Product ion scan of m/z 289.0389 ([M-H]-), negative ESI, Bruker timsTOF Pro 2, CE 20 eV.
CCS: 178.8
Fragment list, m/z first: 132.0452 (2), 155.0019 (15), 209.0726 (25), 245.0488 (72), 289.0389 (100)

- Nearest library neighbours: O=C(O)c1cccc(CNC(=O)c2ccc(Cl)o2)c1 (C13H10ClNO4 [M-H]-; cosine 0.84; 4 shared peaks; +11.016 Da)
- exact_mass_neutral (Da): 290.0458
- Which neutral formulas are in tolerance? C14H11ClN2O3 (+1.2 ppm), C7H13F3N4OS2 (-7.3 ppm), C9H17ClFO5P (-8.4 ppm); 62 CHNOPSFCl formulas within 10 ppm
- Which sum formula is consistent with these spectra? C14H11ClN2O3
- Which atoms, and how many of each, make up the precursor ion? C14H10ClN2O3-
- Losses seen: CO2 (carbon dioxide) to 245.0488
- Name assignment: 3-{[(5-chloropyridin-2-yl)formamido]methyl}benzoic acid
- Write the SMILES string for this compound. O=C(O)c1cccc(CNC(=O)c2ccc(Cl)cn2)c1
